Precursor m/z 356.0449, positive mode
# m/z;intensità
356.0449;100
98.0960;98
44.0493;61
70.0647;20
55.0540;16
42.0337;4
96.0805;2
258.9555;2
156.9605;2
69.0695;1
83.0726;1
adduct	[M+H]+
candidate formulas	C16H15Cl2NO4 (-0.5 ppm), C10H10ClN9O2S (+2.7 ppm), C13H14N3O5PS (-4.4 ppm), C17H10ClN3O4 (+4.6 ppm); 63 CHNOPSFCl formulas within 5 ppm
formula	C16H15Cl2NO4
groups	ester; tertiary amine; benzene ring; piperidine; aryl chloride
smiles	CN1CCC(OC(=O)c2cc3cc(Cl)cc(Cl)c3oc2=O)CC1
name	6,8-Dichloro-2-oxo-2H-chromene-3-carboxylic acid 1-methyl-piperidin-4-yl ester
instrument	Orbitrap ID-X, MSn scans merged into one pseudo-MS2
collision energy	NCE 20/40/45/60 merged
